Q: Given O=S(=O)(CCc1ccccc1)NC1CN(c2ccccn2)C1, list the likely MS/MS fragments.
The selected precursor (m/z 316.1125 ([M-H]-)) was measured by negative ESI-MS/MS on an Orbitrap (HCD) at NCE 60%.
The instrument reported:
# over 30%
63.962 [O2S-],93.045 [C5H5N2-]
# 5 to 30%
64.970 [HO2S-]
# up to 5%
105.996 [C2H4NO2S-]
